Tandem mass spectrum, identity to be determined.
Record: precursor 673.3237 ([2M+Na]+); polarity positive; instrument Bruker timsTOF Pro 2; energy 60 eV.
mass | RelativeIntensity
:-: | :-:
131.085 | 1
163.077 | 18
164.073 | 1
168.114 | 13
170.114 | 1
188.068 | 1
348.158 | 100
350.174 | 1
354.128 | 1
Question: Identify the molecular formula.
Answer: C20H23NO3
Question: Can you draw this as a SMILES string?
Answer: O=C(Cc1ccc(OC)cc1)NC1(c2ccccc2)CCOCC1
Question: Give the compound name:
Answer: 2-(4-methoxyphenyl)-N-(4-phenyloxan-4-yl)acetamide
